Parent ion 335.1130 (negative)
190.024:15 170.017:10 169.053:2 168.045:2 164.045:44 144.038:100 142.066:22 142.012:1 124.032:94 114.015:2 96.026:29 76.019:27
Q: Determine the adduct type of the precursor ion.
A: [M-H]-
Q: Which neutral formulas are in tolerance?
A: C13H24F4OS2 (-0.6 ppm), C16H15F3N4O (+1.4 ppm), C10H17FN6O6 (+2.7 ppm); 70 CHNOPSFCl formulas within 10 ppm
Q: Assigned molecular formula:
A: C16H15F3N4O
Q: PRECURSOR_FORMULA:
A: C16H14F3N4O-
Q: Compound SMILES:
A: Cc1c(C(F)(F)F)n[nH]c1NC(=O)Cc1c[nH]c2cccc(C)c12
Q: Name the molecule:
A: 2-(4-methyl-1H-indol-3-yl)-N-[4-methyl-3-(trifluoromethyl)-1H-pyrazol-5-yl]acetamide
Q: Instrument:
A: Bruker timsTOF Pro 2
Q: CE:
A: 60 eV
Q: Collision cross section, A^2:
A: 178.1
